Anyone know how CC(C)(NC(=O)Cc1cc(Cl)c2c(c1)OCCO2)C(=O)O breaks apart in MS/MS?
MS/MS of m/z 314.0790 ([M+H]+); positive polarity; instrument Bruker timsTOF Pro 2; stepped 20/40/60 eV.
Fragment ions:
183.021; 100.0 [C9H8ClO2+] / 104.071; 36.8 [C4H10NO2+] / 157.006; 22.6 [C7H6ClO2+] / 155.026; 9.0 [C8H8ClO+] / 91.055; 6.3 [C7H7+] / 165.011; 6.1 [C9H6ClO+] / 111.000; 5.9 [C6H4Cl+] / 268.074; 4.7 [C13H15ClNO3+] / 138.995; 3.8 [C7H4ClO+] / 314.079; 3.7 [C14H17ClNO5+] / 75.024; 3.2 [C6H3+]
CCS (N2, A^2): 170.1
